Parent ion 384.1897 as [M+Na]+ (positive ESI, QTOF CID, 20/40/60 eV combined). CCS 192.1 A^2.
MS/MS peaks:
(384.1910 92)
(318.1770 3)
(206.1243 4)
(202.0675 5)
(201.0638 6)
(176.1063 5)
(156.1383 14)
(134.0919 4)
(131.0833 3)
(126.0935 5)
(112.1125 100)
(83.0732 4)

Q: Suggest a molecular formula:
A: C19H27N3O4
Q: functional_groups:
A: alcohol; methoxy; tertiary amine; benzene ring
Q: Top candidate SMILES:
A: COc1ccc(-c2noc(CN3CCCCCC3CCO)n2)c(OC)c1
